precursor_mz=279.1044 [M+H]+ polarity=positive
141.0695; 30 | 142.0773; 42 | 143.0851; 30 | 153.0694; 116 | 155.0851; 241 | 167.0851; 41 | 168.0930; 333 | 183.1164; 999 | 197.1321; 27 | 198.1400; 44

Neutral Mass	278.0977
Candidate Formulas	C9H19N4O2PS (+1.8 ppm), C15H18O3S (-1.9 ppm), C10H18F4O2S (+2.7 ppm), C13H12F2N4O (-2.9 ppm), C8H18N6OS2 (-4.4 ppm); 12 CHNOPSFCl formulas within 5 ppm
Formula	C15H18O3S
Fragments	198.1400 C15H18+; 183.1164 C14H15+; 155.0851 C12H11+; 153.0694 C12H9+
Rdbe	7
Name	Gualenic acid
Smiles	Cc1cc(S(=O)(=O)O)c2c(C)ccc(C(C)C)cc1-2
Instrument	Orbitrap ID-X
Collision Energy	NCE 60
